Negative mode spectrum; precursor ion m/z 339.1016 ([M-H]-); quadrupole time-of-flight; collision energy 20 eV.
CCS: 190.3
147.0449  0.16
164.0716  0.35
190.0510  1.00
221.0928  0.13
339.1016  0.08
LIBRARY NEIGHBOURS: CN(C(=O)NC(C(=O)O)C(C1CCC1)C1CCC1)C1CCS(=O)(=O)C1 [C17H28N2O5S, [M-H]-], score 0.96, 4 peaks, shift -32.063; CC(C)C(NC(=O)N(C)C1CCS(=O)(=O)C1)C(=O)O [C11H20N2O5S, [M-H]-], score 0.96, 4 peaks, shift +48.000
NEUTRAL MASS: 340.1093
FORMULA: C15H20N2O5S
FRAGMENTS: 190.0510 C10H8NO3-, 164.0716 C9H10NO2-, 147.0449 C9H7O2-
SMILES: OC(=O)C(Cc1ccccc1)NC(=O)N(C)C1CCS(=O)(=O)C1
